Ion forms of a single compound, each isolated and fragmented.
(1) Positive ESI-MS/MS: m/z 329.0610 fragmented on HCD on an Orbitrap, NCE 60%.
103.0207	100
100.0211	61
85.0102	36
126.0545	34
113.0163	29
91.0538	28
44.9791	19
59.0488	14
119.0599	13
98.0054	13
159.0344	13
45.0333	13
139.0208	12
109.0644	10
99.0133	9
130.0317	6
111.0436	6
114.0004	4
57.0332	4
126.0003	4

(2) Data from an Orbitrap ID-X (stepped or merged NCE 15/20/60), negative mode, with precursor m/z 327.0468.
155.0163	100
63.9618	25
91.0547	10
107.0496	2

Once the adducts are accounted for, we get 328.0537 from 329.0610 as [M+H]+; 328.0541 from 327.0468 as [M-H]-.
Deduce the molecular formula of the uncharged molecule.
C13H16N2O4S2
Which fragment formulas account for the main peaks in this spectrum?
from the [M-H]- precursor, 91.0547 C7H7-, 63.9618 O2S-
Best-matching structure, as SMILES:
O=C(OC)C1CC(=NNS(=O)(=O)c2ccc(C)cc2)CS1
